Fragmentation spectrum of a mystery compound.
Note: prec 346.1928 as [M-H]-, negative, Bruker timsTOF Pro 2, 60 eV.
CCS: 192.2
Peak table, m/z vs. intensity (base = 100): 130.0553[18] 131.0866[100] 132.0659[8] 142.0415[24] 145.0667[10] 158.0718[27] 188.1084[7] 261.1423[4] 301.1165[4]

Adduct [M-H]- -> M = 346.1928 + 1.0073 = 347.2001 Da
The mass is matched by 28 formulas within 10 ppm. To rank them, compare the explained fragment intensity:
C22H25N3O +0.9 ppm, 94%
C19H26FN3O2 -2.4 ppm, 94%
C19H29N3OS -8.8 ppm, 94%
Tie-break: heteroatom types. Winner C22H25N3O (+0.9 ppm, RDBE 12); runner-up C19H26FN3O2 needs more element kinds.
Peak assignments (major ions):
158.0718 C9H8N3-, loss of C13H16O
145.0667 C10H9O-, loss of C12H15N3
142.0415 C8H4N3-, loss of C14H20O
131.0866 C10H11-, loss of C12H13N3O
130.0553 C8H6N2-, loss of C14H18NO
Assigned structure Cc1cc(C)cc(C2(C(=O)N(C)Cc3nc4ccccc4[nH]3)CCC2)c1; molecular formula C22H25N3O.
